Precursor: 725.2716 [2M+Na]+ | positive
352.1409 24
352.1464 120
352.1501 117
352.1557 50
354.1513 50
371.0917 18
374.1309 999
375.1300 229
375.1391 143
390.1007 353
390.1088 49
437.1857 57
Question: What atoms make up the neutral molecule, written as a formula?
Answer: C20H21N3OS
Question: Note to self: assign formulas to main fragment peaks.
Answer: 374.1309 C20H21N3NaOS+
Question: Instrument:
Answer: Bruker timsTOF Pro 2
Question: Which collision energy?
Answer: 20 eV
Question: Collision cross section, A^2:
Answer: 262.4
